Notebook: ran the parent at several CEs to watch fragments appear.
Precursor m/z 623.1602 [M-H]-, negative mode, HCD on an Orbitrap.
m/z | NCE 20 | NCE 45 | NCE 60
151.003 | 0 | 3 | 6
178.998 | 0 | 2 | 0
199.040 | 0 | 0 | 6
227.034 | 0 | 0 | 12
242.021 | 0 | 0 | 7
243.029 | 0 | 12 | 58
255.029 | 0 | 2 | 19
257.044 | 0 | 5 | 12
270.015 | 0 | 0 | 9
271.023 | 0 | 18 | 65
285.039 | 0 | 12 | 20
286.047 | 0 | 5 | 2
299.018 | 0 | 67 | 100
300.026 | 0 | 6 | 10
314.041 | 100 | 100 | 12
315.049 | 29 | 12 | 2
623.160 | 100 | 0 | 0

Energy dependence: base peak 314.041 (C16H10O7-) at low CE -> 299.018 (C15H7O7-) at high CE.
FRAGMENTS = 315.049 C16H11O7-, 314.041 C16H10O7-, 299.018 C15H7O7-, 285.039 C15H9O6-, 271.023 C14H7O6-, 257.044 C14H9O5-, 255.029 C14H7O5-
FORMULA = C28H32O16
NP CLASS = Shikimates and Phenylpropanoids / Flavonoids
SMILES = COc1cc(-c2oc3cc(O)cc(O)c3c(=O)c2OC2OC(CO)C(O)C(O)C2OC2OC(C)C(O)C(O)C2O)ccc1O
NAME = Isorhamnetin 3-neohesperidoside
